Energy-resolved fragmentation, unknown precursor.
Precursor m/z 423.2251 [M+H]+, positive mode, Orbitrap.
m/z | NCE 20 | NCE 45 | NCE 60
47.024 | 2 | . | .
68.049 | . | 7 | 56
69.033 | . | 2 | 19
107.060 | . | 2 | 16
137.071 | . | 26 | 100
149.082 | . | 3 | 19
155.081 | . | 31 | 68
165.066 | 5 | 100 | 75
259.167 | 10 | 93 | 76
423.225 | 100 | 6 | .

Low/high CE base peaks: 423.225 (C21H27N8O2+) / 137.071 (C7H9N2O+).
FRAGMENTS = 259.167 C13H19N6+, 165.066 C8H9N2O2+, 149.082 C7H9N4+, 137.071 C7H9N2O+, 107.060 C6H7N2+, 69.033 C4H5O+, 68.049 C4H6N+
FORMULA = C21H26N8O2
SMILES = C12CN(C(=O)Cn3cnc(C)c(C)c3=O)CC1CN(c1ccc3nnc(CC)n3n1)C2
